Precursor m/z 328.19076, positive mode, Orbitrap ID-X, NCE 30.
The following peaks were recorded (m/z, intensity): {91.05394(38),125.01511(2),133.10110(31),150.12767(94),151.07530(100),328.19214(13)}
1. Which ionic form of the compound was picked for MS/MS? [M+H]+
2. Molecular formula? C20H25NO3
3. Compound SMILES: COc1ccc(CC(=O)NCCCCc2ccccc2)cc1OC
